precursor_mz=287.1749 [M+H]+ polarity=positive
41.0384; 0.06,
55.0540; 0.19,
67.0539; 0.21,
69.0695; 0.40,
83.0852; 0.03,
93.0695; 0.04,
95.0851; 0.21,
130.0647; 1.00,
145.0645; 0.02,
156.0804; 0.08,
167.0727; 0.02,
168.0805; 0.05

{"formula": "C17H22N2O2", "fragments": "130.0647 C9H8N+, 95.0851 C7H11+, 69.0695 C5H9+, 67.0539 C5H7+, 55.0540 C4H7+", "name": "N-(2,2-dimethyltetrahydro-2H-pyran-4-yl)-2-(1H-indol-1-yl)acetamide", "smiles": "CC1(C)CC(NC(=O)Cn2ccc3ccccc32)CCO1", "instrument": "Orbitrap ID-X", "collision_energy": "60% (normalized)"}
